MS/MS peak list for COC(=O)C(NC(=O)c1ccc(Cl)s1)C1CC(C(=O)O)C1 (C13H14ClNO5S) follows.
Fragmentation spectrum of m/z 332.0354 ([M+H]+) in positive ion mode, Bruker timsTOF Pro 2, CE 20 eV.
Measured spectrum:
110.0604 (I=11) C6H8NO+
144.9515 (I=100) C5H2ClOS+
170.0817 (I=7) C8H12NO3+
272.0150 (I=18) C11H11ClNO3S+
300.0110 (I=2) C12H11ClNO4S+
314.0244 (I=5) C13H13ClNO4S+
CCS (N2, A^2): 169.2
